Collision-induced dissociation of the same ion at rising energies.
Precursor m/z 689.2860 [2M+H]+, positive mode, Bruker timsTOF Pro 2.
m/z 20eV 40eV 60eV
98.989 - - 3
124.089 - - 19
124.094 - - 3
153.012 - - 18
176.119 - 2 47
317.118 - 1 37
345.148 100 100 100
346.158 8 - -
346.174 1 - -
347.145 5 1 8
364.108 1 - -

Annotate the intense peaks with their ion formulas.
345.148 C18H22ClN4O+; 176.119 C10H14N3+; 153.012 C8H6ClO+; 124.089 C6H10N3+
Composition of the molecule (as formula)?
C18H21ClN4O
What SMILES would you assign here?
C1(NC(=O)c2ccc(C)cc2Cl)(c2nnc3n2CCCC3)CCC1
So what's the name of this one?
2-chloro-4-methyl-N-(1-{5H,6H,7H,8H-[1,2,4]triazolo[4,3-a]pyridin-3-yl}cyclobutyl)benzamide
